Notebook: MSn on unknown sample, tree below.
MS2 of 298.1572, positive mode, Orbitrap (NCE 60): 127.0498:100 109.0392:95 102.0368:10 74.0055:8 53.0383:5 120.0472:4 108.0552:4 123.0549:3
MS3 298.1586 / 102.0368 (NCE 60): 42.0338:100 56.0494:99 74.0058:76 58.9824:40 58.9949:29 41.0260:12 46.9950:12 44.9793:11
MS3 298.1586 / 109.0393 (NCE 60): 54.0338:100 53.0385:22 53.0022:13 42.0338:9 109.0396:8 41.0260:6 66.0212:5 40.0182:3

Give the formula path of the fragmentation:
C14H24N3O2S+, minus C10H16N2O2 gives C4H8NS+
C14H24N3O2S+, minus C9H19NOS gives C5H5N2O+
adduct: [M+H]+
formula: C14H23N3O2S
smiles: CCC(CC)n1nc(C)cc1C(=O)N1CC[S+]([O-])CC1
name: 4-[3-methyl-1-(pentan-3-yl)-1H-pyrazole-5-carbonyl]-1lambda4-thiomorpholin-1-one
